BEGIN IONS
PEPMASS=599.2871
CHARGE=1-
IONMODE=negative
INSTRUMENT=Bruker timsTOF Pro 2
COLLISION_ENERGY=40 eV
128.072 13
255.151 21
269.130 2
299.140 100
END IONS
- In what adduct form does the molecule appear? [2M-H]-
- Give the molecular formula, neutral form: C17H20N2O3
- Give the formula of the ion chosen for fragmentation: C34H39N4O6-
- What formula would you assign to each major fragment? 299.140 C17H19N2O3-, 255.151 C16H19N2O-, 128.072 C6H10NO2-
- Compound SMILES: Cc1cn(CC(=O)N2CCC(C)(C(=O)O)C2)c2ccccc12
- Assigned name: 3-methyl-1-[2-(3-methyl-1H-indol-1-yl)acetyl]pyrrolidine-3-carboxylic acid
